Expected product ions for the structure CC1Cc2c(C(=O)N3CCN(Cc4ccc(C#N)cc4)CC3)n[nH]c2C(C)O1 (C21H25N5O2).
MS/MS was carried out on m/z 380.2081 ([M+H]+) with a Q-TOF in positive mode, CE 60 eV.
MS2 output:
LOW (below 5%): m/z 80.0497 / 89.0388 / 134.0716
MID (5-30%): m/z 67.0181 / 77.0388 / 116.0497 / 179.0820
HIGH (above 30% of base peak): m/z 135.0558
